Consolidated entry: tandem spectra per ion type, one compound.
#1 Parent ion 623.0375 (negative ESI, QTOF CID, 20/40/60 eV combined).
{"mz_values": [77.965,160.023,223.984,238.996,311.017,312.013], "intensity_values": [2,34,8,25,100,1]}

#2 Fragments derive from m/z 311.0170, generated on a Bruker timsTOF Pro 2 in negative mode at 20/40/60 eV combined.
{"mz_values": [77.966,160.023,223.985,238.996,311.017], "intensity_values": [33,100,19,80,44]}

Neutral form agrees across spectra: 312.0224 from 623.0375 as [2M-H]-; 312.0243 from 311.0170 as [M-H]-.
Question: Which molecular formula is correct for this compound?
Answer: C12H12N2O4S2
Question: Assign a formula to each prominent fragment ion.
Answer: from the [2M-H]- precursor, 311.017 C12H11N2O4S2-; 238.996 C9H7N2O2S2-; 160.023 C9H6NS-
Question: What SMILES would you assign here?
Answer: CC(NS(=O)(=O)c1csc(-c2ccccc2)n1)C(=O)O
